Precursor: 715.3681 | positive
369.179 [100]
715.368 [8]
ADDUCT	[2M+Na]+
FORMULA	C19H26N2O4
FRAGMENTS	369.179 C19H26N2NaO4+
RDBE	8
INSTRUMENT	Bruker timsTOF Pro 2
COLLISION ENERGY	20 eV
CCS	263.5
